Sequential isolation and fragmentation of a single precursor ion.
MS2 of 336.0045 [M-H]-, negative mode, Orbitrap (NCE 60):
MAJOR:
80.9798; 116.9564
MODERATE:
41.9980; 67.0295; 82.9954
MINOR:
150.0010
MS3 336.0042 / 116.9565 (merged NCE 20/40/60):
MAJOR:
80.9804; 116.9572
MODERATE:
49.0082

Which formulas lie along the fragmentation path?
C14H11ClN3OS2-, minus C10H9N3OS gives C4H2ClS-
Which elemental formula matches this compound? C14H12ClN3OS2
Can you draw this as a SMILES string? O=C(NCC(c1cccs1)n1cccn1)c1ccc(Cl)s1
